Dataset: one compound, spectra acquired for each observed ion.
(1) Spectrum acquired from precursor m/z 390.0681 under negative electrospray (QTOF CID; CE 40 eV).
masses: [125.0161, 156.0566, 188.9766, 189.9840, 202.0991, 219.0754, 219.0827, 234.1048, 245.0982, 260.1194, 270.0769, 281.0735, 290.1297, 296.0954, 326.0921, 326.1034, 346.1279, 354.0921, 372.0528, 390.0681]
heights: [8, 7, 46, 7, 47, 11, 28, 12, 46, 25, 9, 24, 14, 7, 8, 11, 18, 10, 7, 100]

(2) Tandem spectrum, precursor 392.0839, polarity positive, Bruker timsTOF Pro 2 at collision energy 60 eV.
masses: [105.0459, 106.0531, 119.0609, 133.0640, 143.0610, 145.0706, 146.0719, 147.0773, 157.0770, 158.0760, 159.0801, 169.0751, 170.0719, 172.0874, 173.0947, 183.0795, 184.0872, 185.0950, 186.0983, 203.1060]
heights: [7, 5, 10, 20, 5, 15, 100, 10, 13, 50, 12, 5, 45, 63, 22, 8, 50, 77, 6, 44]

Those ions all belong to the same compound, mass 391.0754 from 390.0681 as [M-H]-, 391.0766 from 392.0839 as [M+H]+.
1. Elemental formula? C18H18ClN3O3S
2. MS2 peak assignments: from the [M+H]+ precursor, 184.0872 C11H10N3+; 172.0874 C10H10N3+; 170.0719 C10H8N3+; 146.0719 C8H8N3+; 119.0609 C7H7N2+
3. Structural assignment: Cc1cccc(S(=O)(=O)Nc2ccc3[nH]c(C4CCCO4)nc3c2)c1Cl
